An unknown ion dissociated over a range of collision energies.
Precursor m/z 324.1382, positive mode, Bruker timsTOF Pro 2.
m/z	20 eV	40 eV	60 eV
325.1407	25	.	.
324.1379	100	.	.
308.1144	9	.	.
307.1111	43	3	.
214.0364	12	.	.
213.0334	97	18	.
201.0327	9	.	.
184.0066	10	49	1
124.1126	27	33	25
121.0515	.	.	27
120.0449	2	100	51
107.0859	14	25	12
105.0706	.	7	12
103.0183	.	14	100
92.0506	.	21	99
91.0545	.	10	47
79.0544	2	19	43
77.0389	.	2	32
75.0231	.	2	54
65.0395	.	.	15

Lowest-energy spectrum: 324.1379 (C15H22N3O3S+) on top. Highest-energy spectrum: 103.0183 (C7H3O+) on top.
Q: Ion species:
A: [M+H]+
Q: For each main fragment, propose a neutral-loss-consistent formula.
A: 307.1111 C15H19N2O3S+, 213.0334 C8H9N2O3S+, 184.0066 C7H6NO3S+, 124.1126 C8H14N+, 121.0515 C7H7NO+, 120.0449 C7H6NO+, 107.0859 C8H11+, 105.0706 C8H9+
Q: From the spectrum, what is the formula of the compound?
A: C15H21N3O3S
Q: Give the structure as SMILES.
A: NCC12CCC(CC1)CN2S(=O)(=O)c1cccc(C(N)=O)c1
